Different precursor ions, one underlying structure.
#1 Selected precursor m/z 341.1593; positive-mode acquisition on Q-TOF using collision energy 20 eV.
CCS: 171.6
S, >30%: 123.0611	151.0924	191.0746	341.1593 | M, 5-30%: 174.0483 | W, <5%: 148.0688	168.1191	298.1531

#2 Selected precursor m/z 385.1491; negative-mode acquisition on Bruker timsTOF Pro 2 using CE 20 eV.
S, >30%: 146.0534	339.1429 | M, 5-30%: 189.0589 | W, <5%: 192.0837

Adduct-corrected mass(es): 340.1520 from 341.1593 as [M+H]+; 340.1509 from 385.1491 as [M+HCOO]-.
Q: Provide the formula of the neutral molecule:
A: C16H19F3N4O
Q: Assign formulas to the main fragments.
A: from the [M+H]+ precursor, 191.0746 C6H9F2N4O+, 174.0483 C6H6F2N3O+, 148.0688 C5H8F2N3+
Q: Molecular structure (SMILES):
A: Cc1cc(F)ccc1CC(C)NC(=O)Nc1ccn(CC(F)F)n1
